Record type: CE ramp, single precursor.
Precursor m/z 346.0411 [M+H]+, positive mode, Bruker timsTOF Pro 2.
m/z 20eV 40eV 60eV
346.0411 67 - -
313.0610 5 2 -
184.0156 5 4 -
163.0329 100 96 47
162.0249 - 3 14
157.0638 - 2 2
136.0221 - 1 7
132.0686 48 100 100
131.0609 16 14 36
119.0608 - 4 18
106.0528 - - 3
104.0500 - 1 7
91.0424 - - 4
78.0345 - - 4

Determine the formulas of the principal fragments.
163.0329 C8H7N2S+; 131.0609 C8H7N2+; 119.0608 C7H7N2+
Which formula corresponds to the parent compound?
C12H10F3N5S2
Elucidated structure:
FC(F)(F)CNc1nnc(SCc2cccc3nccn23)s1
Name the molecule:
5-[({imidazo[1,2-a]pyridin-5-yl}methyl)sulfanyl]-N-(2,2,2-trifluoroethyl)-1,3,4-thiadiazol-2-amine
